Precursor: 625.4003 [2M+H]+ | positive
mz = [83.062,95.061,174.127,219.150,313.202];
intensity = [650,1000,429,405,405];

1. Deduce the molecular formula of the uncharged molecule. C18H24N4O
2. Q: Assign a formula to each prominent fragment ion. 174.127 C12H16N+; 95.061 C5H7N2+; 83.062 C4H7N2+
3. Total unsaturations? 9
4. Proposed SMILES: c1(C)[nH]ncc1CNC(=O)NC1CCC(c2ccccc2)CC1
5. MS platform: Bruker timsTOF Pro 2
6. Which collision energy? 60 eV
7. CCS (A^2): 256.2
